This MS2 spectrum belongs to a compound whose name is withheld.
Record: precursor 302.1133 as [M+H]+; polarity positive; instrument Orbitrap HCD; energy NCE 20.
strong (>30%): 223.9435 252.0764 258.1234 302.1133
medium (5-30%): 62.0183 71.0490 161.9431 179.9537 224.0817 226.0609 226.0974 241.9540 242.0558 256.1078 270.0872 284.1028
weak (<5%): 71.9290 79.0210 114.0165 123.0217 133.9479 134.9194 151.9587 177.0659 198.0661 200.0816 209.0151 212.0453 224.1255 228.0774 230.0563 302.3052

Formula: C15H15N3O4
Groups: carboxylic acid, methoxy, pyridine, pyrimidine
Smiles: O(C)CCCn1c(C(=O)O)cc2c(=O)n3ccccc3nc21
